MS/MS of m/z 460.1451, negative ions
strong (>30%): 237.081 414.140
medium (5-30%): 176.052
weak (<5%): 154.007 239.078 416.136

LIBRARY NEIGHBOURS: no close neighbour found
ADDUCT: [M+HCOO]-
CANDIDATE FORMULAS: C22H23ClFN3O2 (+1.5 ppm), C15H25N7O3S2 (+2.1 ppm), C17H24Cl2FN7 (+3.5 ppm), C22H25NO5S (+3.7 ppm); 147 CHNOPSFCl formulas within 10 ppm
FORMULA: C22H23ClFN3O2
FRAGMENTS: 414.140 C22H22ClFN3O2-, 176.052 C10H7FNO-
NEUTRAL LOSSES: CH2O2 (formic acid from the adduct) to 414.140
SMILES: O=C(NC1CC1c1cccc(F)c1)N1CCCN(C(=O)c2ccc(Cl)cc2)CC1
NAME: 4-(4-chlorobenzoyl)-N-[(1R,2S)-2-(3-fluorophenyl)cyclopropyl]-1,4-diazepane-1-carboxamide
INSTRUMENT: Bruker timsTOF Pro 2
COLLISION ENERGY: 20 eV
CCS: 210.0
